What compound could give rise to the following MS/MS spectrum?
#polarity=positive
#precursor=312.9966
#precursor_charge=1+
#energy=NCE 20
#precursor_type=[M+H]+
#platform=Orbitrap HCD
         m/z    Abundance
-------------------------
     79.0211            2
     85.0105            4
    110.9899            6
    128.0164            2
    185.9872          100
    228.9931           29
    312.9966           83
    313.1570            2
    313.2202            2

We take [M+H]+, so the intact neutral weighs 312.9966 - 1.0073 = 311.9893 Da.
Mass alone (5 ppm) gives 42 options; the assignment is C13H10Cl2N2OS, error +0.8 ppm, RDBE 9.
Peak-by-peak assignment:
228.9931 C9H7Cl2N2O+, loss of C4H4S
185.9872 C8H6Cl2N+, loss of C5H5NOS
110.9899 C5H3OS+, loss of C8H8Cl2N2
85.0105 C4H5S+, loss of C9H6Cl2N2O
The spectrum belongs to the C13H10Cl2N2OS compound CC(=NNC(=O)c1cccs1)c1cc(Cl)ccc1Cl.
